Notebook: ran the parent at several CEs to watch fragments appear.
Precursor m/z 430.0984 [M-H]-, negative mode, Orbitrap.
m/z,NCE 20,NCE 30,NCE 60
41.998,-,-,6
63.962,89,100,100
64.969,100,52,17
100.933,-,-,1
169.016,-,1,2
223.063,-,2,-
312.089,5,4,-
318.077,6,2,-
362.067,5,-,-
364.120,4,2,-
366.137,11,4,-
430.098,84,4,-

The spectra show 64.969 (HO2S-) as the strongest signal at low energy, with 63.962 (O2S-) taking its place at high energy.
Formula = C21H22ClN3O3S
Class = Benzene and substituted derivatives / Sulfanilides
Smiles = O=C(NCCc1c[nH]c2ccccc12)c1ccc(Cl)c(N2CCCCS2(=O)=O)c1
